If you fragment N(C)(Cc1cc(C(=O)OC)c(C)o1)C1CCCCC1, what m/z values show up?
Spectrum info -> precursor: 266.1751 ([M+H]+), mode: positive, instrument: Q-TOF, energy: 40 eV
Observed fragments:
over 30% | 121.0291
5 to 30% | 93.0342, 153.0551
CCS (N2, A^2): 168.9
